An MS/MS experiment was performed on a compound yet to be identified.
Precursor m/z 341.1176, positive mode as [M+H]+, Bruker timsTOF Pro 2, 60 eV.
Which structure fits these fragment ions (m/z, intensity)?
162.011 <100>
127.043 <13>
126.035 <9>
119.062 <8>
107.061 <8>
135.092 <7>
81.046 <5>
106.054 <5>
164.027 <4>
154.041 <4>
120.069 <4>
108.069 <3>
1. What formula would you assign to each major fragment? 162.011 C9H5ClN+; 127.043 C9H5N+; 126.035 C9H4N+
2. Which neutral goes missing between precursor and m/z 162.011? C9H13N3O
3. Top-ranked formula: C18H17ClN4O
4. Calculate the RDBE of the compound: 12
5. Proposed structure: O=C(c1cc(Cl)c2ccccc2n1)N1CCCCC1c1ncc[nH]1
